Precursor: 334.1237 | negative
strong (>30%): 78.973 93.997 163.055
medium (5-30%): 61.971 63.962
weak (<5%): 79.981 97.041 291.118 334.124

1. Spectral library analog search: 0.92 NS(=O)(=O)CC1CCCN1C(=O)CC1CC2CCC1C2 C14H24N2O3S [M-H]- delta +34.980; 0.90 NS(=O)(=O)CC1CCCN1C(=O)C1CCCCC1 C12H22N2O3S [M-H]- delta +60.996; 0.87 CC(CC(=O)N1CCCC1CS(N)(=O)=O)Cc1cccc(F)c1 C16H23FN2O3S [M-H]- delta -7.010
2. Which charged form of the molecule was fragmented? [M-H]-
3. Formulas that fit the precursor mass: C16H21N3O3S (+1.8 ppm), C15H26ClNO3S (-3.6 ppm), C10H22N7O2PS (+4.9 ppm); 30 CHNOPSFCl formulas within 5 ppm
4. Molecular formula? C16H21N3O3S
5. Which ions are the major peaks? 163.055 C5H11N2O2S-, 93.997 CH4NO2S-, 78.973 HNO2S-
6. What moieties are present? sulfonamide; urea; benzene ring; pyrrolidine
7. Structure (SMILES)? NS(=O)(=O)CC1CCCN1C(=O)NC1C2Cc3ccccc3C21
8. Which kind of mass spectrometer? Orbitrap ID-X, MSn scans merged into one pseudo-MS2
9. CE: NCE 15/20/40/60 merged
